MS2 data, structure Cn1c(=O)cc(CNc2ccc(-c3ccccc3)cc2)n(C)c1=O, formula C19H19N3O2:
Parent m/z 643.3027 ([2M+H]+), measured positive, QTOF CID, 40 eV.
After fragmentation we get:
169.0893|94[C12H11N+] 265.1347|28 322.1562|999[C19H20N3O2+]
